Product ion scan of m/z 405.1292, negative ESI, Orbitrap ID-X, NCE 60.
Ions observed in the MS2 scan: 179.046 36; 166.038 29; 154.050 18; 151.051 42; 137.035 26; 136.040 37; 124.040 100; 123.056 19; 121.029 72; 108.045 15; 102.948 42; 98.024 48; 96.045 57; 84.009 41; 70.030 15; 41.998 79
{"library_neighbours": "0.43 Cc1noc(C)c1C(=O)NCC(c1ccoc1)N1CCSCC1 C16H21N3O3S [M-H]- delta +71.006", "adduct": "[M-H]-", "neutral_mass": "406.1376", "formula": "C19H22N2O8", "diagnostic_ions": "41.998 = cyanate", "smiles": "C=C1CCOC2(C(O)C(C)(O)COC(=O)c3ccccc3)NC(=O)C1(O)NC2=O", "name": "Bicyclomycin benzoate"}
